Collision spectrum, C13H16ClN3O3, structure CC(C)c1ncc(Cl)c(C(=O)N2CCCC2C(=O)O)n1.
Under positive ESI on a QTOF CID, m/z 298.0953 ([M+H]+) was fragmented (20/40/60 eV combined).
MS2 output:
Mid-size peaks [5 to 30%]: 85.980	183.033 [C8H8ClN2O+]	298.096 [C13H17ClN3O3+]. Big peaks [over 30%]: 112.991 [C4H2ClN2+]	155.038 [C7H8ClN2+]	252.091 [C12H15ClN3O+].
